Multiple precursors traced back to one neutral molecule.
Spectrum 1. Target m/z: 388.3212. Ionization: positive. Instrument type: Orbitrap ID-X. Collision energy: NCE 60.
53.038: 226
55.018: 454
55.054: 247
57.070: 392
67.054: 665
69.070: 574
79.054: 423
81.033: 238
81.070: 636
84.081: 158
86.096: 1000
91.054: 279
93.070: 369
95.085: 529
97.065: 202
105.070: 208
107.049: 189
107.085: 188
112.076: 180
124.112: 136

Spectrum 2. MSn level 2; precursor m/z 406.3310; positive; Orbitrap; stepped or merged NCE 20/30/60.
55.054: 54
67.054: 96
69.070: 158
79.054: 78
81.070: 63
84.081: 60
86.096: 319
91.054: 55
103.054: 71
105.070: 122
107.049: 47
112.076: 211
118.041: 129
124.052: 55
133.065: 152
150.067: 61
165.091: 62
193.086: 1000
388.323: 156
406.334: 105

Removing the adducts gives 405.3245 from 388.3212 as [M+H-H2O]+; 405.3237 from 406.3310 as [M+H]+.
Neutral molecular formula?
C25H43NO3
Peak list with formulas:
from the [M+H]+ precursor, 133.065 C9H9O+; 118.041 C8H6O+; 112.076 C6H10NO+; 86.096 C5H12N+; 69.070 C5H9+
What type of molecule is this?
Piperidines / N-acylpiperidines
Structural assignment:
C(CCCC=CC=CC(=O)N1CCCCC1)CCCC(C=CCCCCC)OO
